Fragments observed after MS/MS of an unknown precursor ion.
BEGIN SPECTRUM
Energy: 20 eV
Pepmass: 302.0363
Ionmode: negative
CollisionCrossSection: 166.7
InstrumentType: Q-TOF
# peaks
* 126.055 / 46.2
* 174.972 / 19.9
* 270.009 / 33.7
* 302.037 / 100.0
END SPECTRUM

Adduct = [M-H]-
Formula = C13H15Cl2NO3
Smiles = COc1cc(Cl)c(Cl)cc1C(=O)NC1CCCC1O
